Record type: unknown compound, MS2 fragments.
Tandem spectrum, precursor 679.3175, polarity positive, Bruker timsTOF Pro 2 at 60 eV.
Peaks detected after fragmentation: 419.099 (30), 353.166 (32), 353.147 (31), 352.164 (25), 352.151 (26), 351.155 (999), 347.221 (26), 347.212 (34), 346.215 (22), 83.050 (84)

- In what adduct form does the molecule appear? [2M+Na]+
- neutral_monoisotopic_mass: 328.1648
- Which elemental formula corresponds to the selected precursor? C32H40N12NaO4+
- What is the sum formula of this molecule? C16H20N6O2
- Ring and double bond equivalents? 10
- Give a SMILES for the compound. CCc1nn(C)cc1-c1nnc(C2OCCC2Cn2cccn2)o1
